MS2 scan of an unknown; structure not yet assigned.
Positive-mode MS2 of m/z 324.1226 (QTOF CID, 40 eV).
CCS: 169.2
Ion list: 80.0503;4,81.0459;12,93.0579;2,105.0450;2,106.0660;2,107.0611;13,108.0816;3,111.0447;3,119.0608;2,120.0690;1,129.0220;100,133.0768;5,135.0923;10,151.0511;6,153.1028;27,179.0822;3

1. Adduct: [M+H]+
2. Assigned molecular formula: C14H18ClN5O2
3. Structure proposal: Cn1cc(Cl)c(CNC(=O)C2CCCOC2c2cn[nH]c2)n1
